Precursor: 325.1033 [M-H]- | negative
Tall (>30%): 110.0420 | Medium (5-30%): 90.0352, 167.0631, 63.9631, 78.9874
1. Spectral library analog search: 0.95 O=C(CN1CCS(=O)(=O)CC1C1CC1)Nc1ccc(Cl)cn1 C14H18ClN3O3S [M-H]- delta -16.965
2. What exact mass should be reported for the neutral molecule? 326.1100
3. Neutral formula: C15H19FN2O3S
4. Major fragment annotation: 167.0631 C8H8FN2O-, 110.0420 C6H5FN-, 90.0352 C6H4N-
5. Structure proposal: O=C(CN1CCS(=O)(=O)CC1C1CC1)Nc1cccc(F)c1
6. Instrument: Bruker timsTOF Pro 2
7. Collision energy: 60 eV
8. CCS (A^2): 174.8
